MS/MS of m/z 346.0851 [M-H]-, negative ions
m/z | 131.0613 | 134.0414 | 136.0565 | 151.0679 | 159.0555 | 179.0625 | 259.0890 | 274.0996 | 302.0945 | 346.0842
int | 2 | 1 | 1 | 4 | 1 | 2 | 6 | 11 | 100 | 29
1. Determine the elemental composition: C16H14FN3O5
2. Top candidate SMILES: O=C(O)c1ccc(CNC(=O)c2cc(N3CCNC3=O)ccc2F)o1
3. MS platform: Bruker timsTOF Pro 2
4. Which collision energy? stepped 20/40/60 eV
5. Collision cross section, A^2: 177.2
